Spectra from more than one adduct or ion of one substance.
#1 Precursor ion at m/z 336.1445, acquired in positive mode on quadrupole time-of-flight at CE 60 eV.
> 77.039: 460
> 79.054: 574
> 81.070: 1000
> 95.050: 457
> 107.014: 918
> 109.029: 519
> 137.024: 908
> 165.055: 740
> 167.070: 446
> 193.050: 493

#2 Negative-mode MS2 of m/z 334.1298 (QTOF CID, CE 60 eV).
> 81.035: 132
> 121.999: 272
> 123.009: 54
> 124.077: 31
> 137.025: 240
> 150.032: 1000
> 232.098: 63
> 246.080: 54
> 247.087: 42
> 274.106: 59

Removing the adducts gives 335.1372 from 336.1445 as [M+H]+; 335.1371 from 334.1298 as [M-H]-.
{"formula": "C17H21NO6", "fragments": "from the [M-H]- precursor, 246.080 C13H12NO4-; 232.098 C13H14NO3-; 150.032 C8H6O3-; 137.025 C7H5O3-; 81.035 C5H5O-", "smiles": "COc1cc(C(=O)NC2CCC(C(=O)O)CC2)cc2c1OCCO2", "name": "4-(8-methoxy-2,3-dihydro-1,4-benzodioxine-6-amido)cyclohexane-1-carboxylic acid"}
